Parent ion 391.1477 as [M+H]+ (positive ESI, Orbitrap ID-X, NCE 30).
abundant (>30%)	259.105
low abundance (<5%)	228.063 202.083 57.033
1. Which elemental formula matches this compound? C15H18N8O5
2. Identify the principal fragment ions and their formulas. 259.105 C10H11N8O+
3. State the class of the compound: Nucleosides, nucleotides, and analogues > Purine nucleosides
4. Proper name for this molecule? Regadenoson
5. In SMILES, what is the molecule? CNC(=O)c1cnn(-c2nc(N)c3ncn(C4OC(CO)C(O)C4O)c3n2)c1
